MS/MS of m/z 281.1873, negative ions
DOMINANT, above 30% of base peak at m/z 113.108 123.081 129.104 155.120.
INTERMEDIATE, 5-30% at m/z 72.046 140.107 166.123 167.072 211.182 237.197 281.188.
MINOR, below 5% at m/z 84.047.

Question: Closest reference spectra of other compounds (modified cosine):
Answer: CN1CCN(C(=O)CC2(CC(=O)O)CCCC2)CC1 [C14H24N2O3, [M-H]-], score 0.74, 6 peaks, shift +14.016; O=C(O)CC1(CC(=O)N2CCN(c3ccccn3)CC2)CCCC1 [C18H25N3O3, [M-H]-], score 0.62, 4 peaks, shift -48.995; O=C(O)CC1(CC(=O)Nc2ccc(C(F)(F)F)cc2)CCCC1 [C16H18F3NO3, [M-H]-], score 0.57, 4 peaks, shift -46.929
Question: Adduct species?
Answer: [M-H]-
Question: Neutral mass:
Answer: 282.1943
Question: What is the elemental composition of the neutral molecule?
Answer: C15H26N2O3
Question: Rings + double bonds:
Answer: 4
Question: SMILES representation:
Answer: O=C(O)CC1(CC(=O)N2CCCN(C)CC2)CCCC1
Question: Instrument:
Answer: Bruker timsTOF Pro 2
Question: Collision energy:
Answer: 40 eV
Question: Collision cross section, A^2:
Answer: 171.2
